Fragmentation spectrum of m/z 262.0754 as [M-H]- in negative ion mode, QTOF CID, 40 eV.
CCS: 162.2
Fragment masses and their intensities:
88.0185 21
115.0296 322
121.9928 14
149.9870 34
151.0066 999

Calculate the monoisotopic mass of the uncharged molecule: 263.0825
Parent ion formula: C13H13ClN3O-
Which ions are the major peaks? 151.0066 C7H4ClN2-; 115.0296 C7H3N2-
What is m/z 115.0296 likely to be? C7H3N2-
m/z 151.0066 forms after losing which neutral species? C6H9NO
From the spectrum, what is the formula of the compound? C13H14ClN3O
DBE: 8
Which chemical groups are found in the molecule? amide, benzene ring, pyrazole, aryl chloride
Any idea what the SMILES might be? c1(C(=O)NC2(CC)CC2)n[nH]c2ccc(Cl)cc12
Annotated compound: 5-chloro-N-(1-ethylcyclopropyl)-1H-indazole-3-carboxamide
